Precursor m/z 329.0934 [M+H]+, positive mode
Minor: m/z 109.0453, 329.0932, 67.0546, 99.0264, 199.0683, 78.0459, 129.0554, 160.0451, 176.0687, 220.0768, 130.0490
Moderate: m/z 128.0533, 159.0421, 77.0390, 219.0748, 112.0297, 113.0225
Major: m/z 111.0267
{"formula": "C15H15F3N2OS", "fragments": "219.0748 C9H10F3N2O+, 159.0421 C8H6F3+, 128.0533 C6H10NS+, 111.0267 C6H7S+, 77.0390 C6H5+", "diagnostic_ions": "77.0390 = phenyl", "groups": "urea, benzene ring, thiophene, trifluoromethyl", "smiles": "c1(C(F)(F)F)cccc(CNC(=O)NCCc2cccs2)c1", "instrument": "Bruker timsTOF Pro 2", "collision_energy": "stepped 20/40/60 eV", "ccs": "167.4"}
